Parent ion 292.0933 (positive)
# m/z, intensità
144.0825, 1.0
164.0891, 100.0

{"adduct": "[M+H]+", "neutral_mass": "291.0853", "formula": "C11H15F2N3O2S", "fragments": "164.0891 C7H12F2NO+", "groups": "amide; tertiary amine; morpholine; thiazole", "name": "2-[2-(difluoromethyl)-2-methylmorpholin-4-yl]-N-(1,3-thiazol-2-yl)acetamide", "smiles": "CC1(C(F)F)CN(CC(=O)Nc2nccs2)CCO1", "instrument": "Bruker timsTOF Pro 2", "collision_energy": "40 eV", "ccs": "159.4"}
